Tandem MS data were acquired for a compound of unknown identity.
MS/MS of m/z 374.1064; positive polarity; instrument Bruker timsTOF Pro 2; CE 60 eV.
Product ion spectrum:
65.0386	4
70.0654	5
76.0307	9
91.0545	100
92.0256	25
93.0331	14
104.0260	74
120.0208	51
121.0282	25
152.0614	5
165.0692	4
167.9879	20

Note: [M+H]+ assumed; M = 374.1064 - 1.0073 = 373.0991 Da.
Of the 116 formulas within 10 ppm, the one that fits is C19H19NO5S (+2.0 ppm, RDBE 11).
Assigned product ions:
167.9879 C7H4O3S+, loss of C12H16NO2
104.0260 C7H4O+, loss of C12H16NO4S
91.0545 C7H7+, loss of C12H13NO5S; benzyl/tropylium
76.0307 C6H4+, loss of C13H16NO5S
70.0654 C4H8N+, loss of C15H12O5S; pyrrolinium (proline/pyrrolidine immonium)
65.0386 C5H5+, loss of C14H15NO5S
The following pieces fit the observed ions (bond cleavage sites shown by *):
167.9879 *C(=O)c1ccc(S(*)(=O)=O)cc1
104.0260 *C(=O)c1ccc(*)cc1
91.0545 *Cc1ccccc1
76.0307 *c1ccccc1
The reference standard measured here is (2R)-1-(4-phenylmethanesulfonylbenzoyl)pyrrolidine-2-carboxylic acid, C19H19NO5S, O=C(O)C1CCCN1C(=O)c1ccc(S(=O)(=O)Cc2ccccc2)cc1.
